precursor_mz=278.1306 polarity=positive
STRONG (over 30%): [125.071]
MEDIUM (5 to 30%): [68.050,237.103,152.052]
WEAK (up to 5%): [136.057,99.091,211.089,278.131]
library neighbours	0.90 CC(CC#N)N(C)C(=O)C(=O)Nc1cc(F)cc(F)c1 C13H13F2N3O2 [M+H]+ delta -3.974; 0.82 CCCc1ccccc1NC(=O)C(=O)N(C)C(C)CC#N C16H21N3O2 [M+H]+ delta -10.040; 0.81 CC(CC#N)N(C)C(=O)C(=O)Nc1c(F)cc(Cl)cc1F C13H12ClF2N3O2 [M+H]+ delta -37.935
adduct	[M+H]+
neutral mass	277.1227
candidate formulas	C16H20ClNO (-0.1 ppm), C6H18ClF2N7O (+1.4 ppm), C14H16FN3O2 (+2.4 ppm), C9H16F5N3O (+7.1 ppm), C9H19N5O3S (+8.9 ppm); 18 CHNOPSFCl formulas within 10 ppm
formula	C14H16FN3O2
precursor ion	C14H17FN3O2+
smiles	Cc1cccc(NC(=O)C(=O)N(C)C(C)CC#N)c1F
instrument	Bruker timsTOF Pro 2
collision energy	20 eV
ccs	161.0
